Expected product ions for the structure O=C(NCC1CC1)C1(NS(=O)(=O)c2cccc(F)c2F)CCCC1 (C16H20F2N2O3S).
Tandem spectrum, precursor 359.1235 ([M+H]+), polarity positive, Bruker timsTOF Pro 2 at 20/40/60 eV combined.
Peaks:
abundant (over 30%): 359.124 [C16H21F2N2O3S+] 260.056 [C11H12F2NO2S+] 113.020 [C6H3F2+]. less abundant (5 to 30%): 194.009 [C6H6F2NO2S+] 176.982 [C6H3F2O2S+] 166.124 141.026 95.050 [C6H7O+].
